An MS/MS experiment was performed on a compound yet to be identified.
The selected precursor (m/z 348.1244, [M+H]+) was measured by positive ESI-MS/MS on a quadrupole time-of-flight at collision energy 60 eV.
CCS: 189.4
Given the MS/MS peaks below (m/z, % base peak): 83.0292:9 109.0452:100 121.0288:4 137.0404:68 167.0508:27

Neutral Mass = 347.1169
Precursor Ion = C18H19FNO5+
Fragments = 167.0508 C9H8FO2+, 137.0404 C8H6FO+, 109.0452 C7H6F+
Diagnostic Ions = 109.0452 = fluorobenzyl
Formula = C18H18FNO5
Rdbe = 10
Groups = ester; amide; alcohol; methoxy; benzene ring; aryl fluoride
Smiles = COC(=O)c1cc(F)ccc1COc1ccc(C(=O)NCCO)cc1
